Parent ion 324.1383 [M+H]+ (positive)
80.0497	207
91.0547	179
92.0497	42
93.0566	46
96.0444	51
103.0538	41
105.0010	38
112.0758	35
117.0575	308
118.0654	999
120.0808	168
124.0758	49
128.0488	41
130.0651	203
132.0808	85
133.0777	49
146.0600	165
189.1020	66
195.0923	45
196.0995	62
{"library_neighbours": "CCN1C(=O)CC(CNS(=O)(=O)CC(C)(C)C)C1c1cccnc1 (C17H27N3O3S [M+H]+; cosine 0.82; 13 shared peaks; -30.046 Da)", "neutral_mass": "323.1304", "formula": "C15H21N3O3S", "fragments": "189.1020 C11H13N2O+, 146.0600 C9H8NO+, 132.0808 C9H10N+, 130.0651 C9H8N+, 120.0808 C8H10N+, 118.0654 C8H8N+, 117.0575 C8H7N+, 80.0497 C5H6N+", "smiles": "CCN1C(=O)CC(CNS(=O)(=O)C2CC2)C1c1cccnc1", "instrument": "Bruker timsTOF Pro 2", "collision_energy": "60 eV", "ccs": "175.5"}
